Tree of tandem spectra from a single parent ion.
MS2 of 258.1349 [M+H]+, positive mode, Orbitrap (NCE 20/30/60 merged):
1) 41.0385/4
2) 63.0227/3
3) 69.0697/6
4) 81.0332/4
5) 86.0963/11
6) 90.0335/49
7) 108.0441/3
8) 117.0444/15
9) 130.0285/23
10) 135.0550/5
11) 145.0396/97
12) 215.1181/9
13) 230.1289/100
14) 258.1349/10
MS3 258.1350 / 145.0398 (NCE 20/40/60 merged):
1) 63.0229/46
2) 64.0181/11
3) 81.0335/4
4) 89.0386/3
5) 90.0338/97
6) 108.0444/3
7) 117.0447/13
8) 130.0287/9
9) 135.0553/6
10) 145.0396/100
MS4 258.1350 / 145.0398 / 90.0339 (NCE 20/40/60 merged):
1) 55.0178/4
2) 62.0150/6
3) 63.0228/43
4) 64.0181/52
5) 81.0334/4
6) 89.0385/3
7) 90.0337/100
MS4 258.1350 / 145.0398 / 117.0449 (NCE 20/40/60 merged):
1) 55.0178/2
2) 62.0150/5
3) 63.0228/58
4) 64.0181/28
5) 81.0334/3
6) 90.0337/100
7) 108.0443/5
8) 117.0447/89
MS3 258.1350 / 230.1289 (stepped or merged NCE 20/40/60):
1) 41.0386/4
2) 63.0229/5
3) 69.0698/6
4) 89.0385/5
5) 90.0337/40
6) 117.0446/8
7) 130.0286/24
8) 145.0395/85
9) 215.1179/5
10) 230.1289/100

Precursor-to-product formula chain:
C13H16N5O+, minus N2 gives C13H16N3O+
Formula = C13H15N5O
Smiles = c1(-c2ccc(C(=O)N3CCCC3C)cc2)nn[nH]n1
